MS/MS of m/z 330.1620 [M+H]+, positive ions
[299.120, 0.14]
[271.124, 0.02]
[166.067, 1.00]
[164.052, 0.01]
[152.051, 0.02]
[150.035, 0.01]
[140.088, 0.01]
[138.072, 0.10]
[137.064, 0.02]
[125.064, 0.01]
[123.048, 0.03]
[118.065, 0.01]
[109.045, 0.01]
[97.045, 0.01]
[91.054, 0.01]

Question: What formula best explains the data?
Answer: C18H20FN3O2
Question: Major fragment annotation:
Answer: 299.120 C17H16FN2O2+; 166.067 C9H9FNO+; 138.072 C8H9FN+
Question: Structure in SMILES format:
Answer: CNC(=O)c1ccc(C)c(NC(=O)c2ccc(N(C)C)c(F)c2)c1
Question: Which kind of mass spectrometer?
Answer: Bruker timsTOF Pro 2
Question: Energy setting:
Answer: 40 eV
Question: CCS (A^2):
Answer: 181.3
